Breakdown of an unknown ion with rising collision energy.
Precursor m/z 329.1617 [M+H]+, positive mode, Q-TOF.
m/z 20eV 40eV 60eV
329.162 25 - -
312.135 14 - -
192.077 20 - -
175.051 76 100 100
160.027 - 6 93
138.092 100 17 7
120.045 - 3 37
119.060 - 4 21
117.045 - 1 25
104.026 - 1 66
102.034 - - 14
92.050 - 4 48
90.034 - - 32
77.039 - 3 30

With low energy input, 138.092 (C8H12NO+) is the prominent product ion; with high energy input, 175.051 (C9H7N2O2+) is.
{"fragments": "312.135 C17H18N3O3+; 192.077 C9H10N3O2+; 175.051 C9H7N2O2+; 160.027 C8H4N2O2+; 138.092 C8H12NO+; 120.045 C7H6NO+; 119.060 C7H7N2+; 117.045 C7H5N2+", "formula": "C17H20N4O3", "smiles": "COc1cccc2c(C(=O)NC3CCC(=O)NC3C3CC3)n[nH]c12", "name": "N-[(2S,3R)-2-cyclopropyl-6-oxopiperidin-3-yl]-7-methoxy-1H-indazole-3-carboxamide"}
